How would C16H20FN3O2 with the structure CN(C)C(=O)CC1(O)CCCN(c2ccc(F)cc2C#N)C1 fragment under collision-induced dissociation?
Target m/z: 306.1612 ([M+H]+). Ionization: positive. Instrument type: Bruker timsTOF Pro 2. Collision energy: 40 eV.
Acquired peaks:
strong (>30%): 215.0985 [C13H12FN2+]
medium (5-30%): 72.0444 [C3H6NO+] 149.0515 [C8H6FN2+] 200.0749 [C12H9FN2+]
weak (<5%): 147.0355 [C8H4FN2+] 187.0674 [C11H8FN2+] 198.0717 [C13H9FN+] 199.0704
CCS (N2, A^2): 165.2
